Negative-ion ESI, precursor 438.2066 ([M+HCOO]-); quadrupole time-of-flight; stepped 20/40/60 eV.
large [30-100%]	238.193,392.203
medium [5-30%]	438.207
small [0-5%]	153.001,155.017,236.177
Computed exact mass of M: 393.2086
Suggest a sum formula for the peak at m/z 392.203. C20H30N3O3S-
Neutral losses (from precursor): CH2O2 (formic acid from the adduct) to 392.203
Which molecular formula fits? C20H31N3O3S
Total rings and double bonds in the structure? 7
2D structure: CC1(C)CCCNC1C(=O)NC1CCN(S(=O)(=O)Cc2ccccc2)CC1
